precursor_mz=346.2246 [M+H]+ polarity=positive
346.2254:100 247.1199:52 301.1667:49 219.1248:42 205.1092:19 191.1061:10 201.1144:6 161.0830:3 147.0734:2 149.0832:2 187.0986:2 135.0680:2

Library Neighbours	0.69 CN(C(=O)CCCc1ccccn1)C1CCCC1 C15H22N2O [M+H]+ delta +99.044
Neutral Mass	345.2165
Candidate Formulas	C15H28FN5O3 (-0.9 ppm), C18H27N5O2 (+2.5 ppm), C13H28ClN9 (+4.9 ppm), C13H27F4N5O (+6.2 ppm), C13H25F2N9 (-8.0 ppm); 18 CHNOPSFCl formulas within 10 ppm
Formula	C18H27N5O2
Fragments	301.1667 C16H21N4O2+, 247.1199 C12H15N4O2+, 219.1248 C11H15N4O+, 205.1092 C10H13N4O+, 201.1144 C11H13N4+
Rdbe	8
Smiles	CN(C)CC1CC(O)CN1c1cc(N2CC3(CC=CCO3)C2)ncn1
Instrument	Bruker timsTOF Pro 2
Collision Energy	20/40/60 eV combined
Ccs	189.7
